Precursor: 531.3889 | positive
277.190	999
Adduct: [2M+Na]+
Neutral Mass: 254.1994
Formula: C14H26N2O2
Instrument: Bruker timsTOF Pro 2
Collision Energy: 40 eV
Ccs: 224.3
